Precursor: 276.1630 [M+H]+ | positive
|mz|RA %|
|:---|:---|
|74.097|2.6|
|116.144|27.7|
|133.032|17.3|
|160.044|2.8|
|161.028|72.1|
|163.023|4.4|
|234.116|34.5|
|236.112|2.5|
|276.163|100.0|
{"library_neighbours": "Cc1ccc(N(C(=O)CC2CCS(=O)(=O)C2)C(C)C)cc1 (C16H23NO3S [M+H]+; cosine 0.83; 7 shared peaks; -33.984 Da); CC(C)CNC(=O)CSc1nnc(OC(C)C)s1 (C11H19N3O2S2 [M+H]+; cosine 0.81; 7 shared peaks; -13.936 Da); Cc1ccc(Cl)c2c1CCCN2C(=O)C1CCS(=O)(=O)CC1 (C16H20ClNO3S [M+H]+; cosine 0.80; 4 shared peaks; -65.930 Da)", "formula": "C13H25NO3S", "smiles": "CC(C)CN(C(=O)C1CCS(=O)(=O)CC1)C(C)C", "name": "N-(2-methylpropyl)-1,1-dioxo-N-(propan-2-yl)-1lambda6-thiane-4-carboxamide", "instrument": "Bruker timsTOF Pro 2", "collision_energy": "20 eV", "ccs": "162.0"}
